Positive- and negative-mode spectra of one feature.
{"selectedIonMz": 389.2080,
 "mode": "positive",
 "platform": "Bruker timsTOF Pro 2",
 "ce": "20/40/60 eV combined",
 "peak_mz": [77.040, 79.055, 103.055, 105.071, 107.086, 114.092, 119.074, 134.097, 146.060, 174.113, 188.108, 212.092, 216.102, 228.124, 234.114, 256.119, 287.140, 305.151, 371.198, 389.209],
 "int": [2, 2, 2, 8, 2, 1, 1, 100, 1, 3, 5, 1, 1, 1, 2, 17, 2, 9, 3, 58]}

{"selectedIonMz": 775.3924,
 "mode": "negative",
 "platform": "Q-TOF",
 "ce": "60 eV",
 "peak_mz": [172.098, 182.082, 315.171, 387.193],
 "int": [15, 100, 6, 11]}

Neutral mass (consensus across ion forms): 388.2007 from 389.2080 as [M+H]+; 388.1998 from 775.3924 as [2M-H]-
{"formula": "C21H28N2O5", "fragments": "from the [2M-H]- precursor, 387.193 C21H27N2O5-, 315.171 C18H23N2O3-, 182.082 C9H12NO3-, 172.098 C8H14NO3-", "smiles": "Cc1cccc(N2CC(C(=O)N(CCC(=O)O)C3CCOCC3)CC2=O)c1C", "name": "3-{1-[1-(2,3-dimethylphenyl)-5-oxopyrrolidin-3-yl]-N-(oxan-4-yl)formamido}propanoic acid"}
